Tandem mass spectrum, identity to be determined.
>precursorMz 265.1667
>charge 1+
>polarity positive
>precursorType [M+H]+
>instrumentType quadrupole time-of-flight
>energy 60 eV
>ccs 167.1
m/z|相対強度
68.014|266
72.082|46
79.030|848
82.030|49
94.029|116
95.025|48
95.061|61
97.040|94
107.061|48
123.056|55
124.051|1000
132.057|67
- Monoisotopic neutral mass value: 264.1586
- Formula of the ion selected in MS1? C13H21N4O2+
- Product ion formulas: 124.051 C5H6N3O+; 97.040 C4H5N2O+; 94.029 C5H4NO+; 79.030 C4H3N2+; 68.014 C3H2NO+
- What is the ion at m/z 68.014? C3H2NO+
- Fragment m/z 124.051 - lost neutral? C8H15NO
- Formula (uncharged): C13H20N4O2
- What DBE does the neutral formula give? 6
- Functional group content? secondary amine; pyrimidine
- Structure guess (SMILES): CCOc1cc(N2CC(NC3CCOC3)C2)ncn1
